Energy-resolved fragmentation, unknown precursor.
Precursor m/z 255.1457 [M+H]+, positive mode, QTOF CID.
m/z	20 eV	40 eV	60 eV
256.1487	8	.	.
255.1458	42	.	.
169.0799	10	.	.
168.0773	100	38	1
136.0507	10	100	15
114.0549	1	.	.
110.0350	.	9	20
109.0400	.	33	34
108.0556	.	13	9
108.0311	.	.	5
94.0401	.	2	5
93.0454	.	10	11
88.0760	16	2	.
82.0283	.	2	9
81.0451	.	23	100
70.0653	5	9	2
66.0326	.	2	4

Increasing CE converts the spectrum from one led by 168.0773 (C7H10N3O2+) to one led by 81.0451 (C4H5N2+).
Molecular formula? C11H18N4O3
Best-matching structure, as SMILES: COCCn1cc(NC(=O)N2CC(C)(O)C2)cn1
